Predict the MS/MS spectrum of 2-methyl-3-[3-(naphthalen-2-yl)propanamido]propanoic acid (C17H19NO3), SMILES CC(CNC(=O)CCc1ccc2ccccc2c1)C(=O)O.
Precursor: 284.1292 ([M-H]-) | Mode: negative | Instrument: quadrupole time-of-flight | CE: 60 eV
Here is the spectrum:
(73.029,35) [C3H5O2-] (85.031,4) [C4H5O2-] (102.056,100) [C4H8NO2-] (127.056,29) [C10H7-] (153.071,38) [C12H9-] (155.088,34) [C12H11-] (180.059,17) [C13H8O-] (181.065,29) [C13H9O-]
Ion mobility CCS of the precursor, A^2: 173.0
